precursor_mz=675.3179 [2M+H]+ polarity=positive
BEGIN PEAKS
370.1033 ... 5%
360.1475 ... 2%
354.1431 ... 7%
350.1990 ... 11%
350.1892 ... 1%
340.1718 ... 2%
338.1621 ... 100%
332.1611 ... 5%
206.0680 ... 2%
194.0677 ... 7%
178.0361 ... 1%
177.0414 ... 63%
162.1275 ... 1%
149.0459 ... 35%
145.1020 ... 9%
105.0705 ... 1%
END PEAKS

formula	C18H19N5O2
precursor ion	C36H39N10O4+
fragments	338.1621 C18H20N5O2+; 194.0677 C7H8N5O2+; 177.0414 C7H5N4O2+; 149.0459 C6H5N4O+; 145.1020 C11H13+
groups	amide; benzene ring; pyrazole
smiles	CC1(C)CN(C(=O)Cn2ncn3nccc3c2=O)C1c1ccccc1
instrument	Bruker timsTOF Pro 2
collision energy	stepped 20/40/60 eV
ccs	245.4
